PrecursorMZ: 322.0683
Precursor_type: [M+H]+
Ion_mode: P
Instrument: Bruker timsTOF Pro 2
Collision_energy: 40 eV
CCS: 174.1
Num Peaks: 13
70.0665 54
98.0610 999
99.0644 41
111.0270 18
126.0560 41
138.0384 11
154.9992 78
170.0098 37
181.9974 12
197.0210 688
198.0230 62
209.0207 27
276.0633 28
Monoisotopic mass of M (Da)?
321.0606
Which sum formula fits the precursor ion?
C14H16N3O2S2+
For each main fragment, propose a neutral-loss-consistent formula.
197.0210 C8H9N2S2+; 126.0560 C6H8NO2+; 98.0610 C5H8NO+; 70.0665 C4H8N+
Formula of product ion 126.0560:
C6H8NO2+
Based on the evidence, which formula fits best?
C14H15N3O2S2
Give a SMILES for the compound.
Cc1ccc(-c2csc(NC(=O)CN3CCCC3=O)n2)s1
